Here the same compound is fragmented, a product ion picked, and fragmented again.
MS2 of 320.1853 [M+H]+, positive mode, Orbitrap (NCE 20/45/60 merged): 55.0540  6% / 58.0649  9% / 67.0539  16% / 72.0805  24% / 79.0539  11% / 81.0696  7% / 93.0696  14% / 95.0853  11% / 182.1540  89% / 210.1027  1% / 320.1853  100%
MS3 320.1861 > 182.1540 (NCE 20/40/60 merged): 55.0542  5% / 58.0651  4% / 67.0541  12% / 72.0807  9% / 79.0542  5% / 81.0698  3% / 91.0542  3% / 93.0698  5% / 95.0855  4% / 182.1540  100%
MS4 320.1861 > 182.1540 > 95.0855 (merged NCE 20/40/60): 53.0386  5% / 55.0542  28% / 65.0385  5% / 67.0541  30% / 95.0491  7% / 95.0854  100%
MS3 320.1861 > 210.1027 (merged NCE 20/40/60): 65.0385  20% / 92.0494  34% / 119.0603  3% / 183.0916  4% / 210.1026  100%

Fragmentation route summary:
C18H26NO4+ -(C7H6O3)-> C11H20NO+ -(C4H9NO)-> C7H11+
C18H26NO4+ -(C3H12NO3)-> C15H14O+
Best-fit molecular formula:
C18H25NO4
Resolved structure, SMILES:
O=C(O)c1ccccc1OCCN1CCCC2(CCOCC2)C1
